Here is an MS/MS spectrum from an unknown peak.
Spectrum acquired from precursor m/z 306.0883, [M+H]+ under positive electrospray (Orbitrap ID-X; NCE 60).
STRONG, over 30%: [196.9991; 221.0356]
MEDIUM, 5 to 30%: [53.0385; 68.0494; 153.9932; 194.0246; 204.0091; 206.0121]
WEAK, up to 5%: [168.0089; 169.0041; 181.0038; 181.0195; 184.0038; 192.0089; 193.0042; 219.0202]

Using [M+H]+, the arithmetic 306.0883 - 1.0073 gives 305.0810 Da for M.
Taking C12H14F3N3OS from the 26 candidates at 5 ppm (+0.2 ppm error, RDBE 6).
Which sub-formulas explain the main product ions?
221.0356 C8H8F3N2S+, loss of C4H7NO
206.0121 C7H5F3N2S+, loss of C5H10NO
204.0091 C8H5F3NS+, loss of C4H10N2O
194.0246 C7H7F3NS+, loss of C5H8N2O
193.0042 C6H4F3N2S+, loss of C6H11NO
192.0089 C7H5F3NS+, loss of C5H10N2O
153.9932 C4H3F3NS+, loss of C8H12N2O
68.0494 C4H6N+, loss of C8H9F3N2OS
53.0385 C4H5+, loss of C8H10F3N3OS
Bond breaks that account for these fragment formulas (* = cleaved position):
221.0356 *C1CCCN1c1ncc(C(F)(F)F)s1
206.0121 *CCCN(*)c1ncc(C(F)(F)F)s1
193.0042 *CCN(*)c1ncc(C(F)(F)F)s1
153.9932 *c1ncc(C(F)(F)F)s1
All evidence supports C12H14F3N3OS with the connectivity C1CC(C(=O)NC2CC2)N(c2ncc(C(F)(F)F)s2)C1.
